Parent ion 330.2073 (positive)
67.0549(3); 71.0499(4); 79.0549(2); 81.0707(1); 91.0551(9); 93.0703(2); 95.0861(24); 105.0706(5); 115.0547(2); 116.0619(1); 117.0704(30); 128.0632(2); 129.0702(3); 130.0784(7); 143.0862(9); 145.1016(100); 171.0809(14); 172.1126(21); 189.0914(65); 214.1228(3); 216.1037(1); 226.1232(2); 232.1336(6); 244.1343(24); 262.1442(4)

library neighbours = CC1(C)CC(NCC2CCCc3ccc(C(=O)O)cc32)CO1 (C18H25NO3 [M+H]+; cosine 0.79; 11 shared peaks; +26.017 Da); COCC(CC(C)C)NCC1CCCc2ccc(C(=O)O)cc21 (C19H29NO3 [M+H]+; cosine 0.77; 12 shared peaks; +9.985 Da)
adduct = [M+H]+
candidate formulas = C20H27NO3 (+2.8 ppm), C10H25F2N7O3 (+4.0 ppm), C14H28N5O2P (+6.0 ppm); 17 CHNOPSFCl formulas within 10 ppm
formula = C20H27NO3
diagnostic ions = 91.0551 = benzyl/tropylium
smiles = O=C(O)c1ccc2c(c1)C(CNC1CCOC3(CCC3)C1)CCC2
name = 8-[({5-oxaspiro[3.5]nonan-8-yl}amino)methyl]-5,6,7,8-tetrahydronaphthalene-2-carboxylic acid
instrument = Bruker timsTOF Pro 2
collision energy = 40 eV
ccs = 180.0
